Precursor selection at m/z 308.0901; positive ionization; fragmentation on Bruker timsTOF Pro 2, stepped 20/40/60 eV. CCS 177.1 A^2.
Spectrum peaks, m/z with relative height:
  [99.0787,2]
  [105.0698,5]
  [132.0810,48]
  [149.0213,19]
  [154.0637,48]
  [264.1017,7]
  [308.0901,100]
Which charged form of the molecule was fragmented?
[M+Na]+
Propose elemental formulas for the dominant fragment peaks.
264.1017 C15H15NNaO2+; 154.0637 C9H9NNa+; 132.0810 C9H10N+; 105.0698 C8H9+
Predicted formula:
C16H15NO4
Which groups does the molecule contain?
carboxylic acid; amide; benzene ring; furan
Output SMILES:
c1(C(=O)N2CCc3ccccc3C2C(=O)O)coc(C)c1
